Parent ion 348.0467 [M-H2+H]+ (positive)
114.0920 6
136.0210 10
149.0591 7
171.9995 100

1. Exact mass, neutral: 349.0539
2. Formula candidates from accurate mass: C12H13F2N3O5S (+1.9 ppm), C17H16ClNO3S (+3.2 ppm), C12H10F3N3O6 (+8.3 ppm), C17H13ClFNO4 (+9.6 ppm); 105 CHNOPSFCl formulas within 10 ppm
3. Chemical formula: C17H16ClNO3S
4. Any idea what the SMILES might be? O=C(O)c1ccc(CCC(=O)N2CCc3sc(Cl)cc3C2)cc1
5. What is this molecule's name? 4-(3-{2-chloro-4H,5H,6H,7H-thieno[3,2-c]pyridin-5-yl}-3-oxopropyl)benzoic acid
6. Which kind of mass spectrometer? Bruker timsTOF Pro 2
7. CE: 20/40/60 eV combined
8. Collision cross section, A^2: 169.6
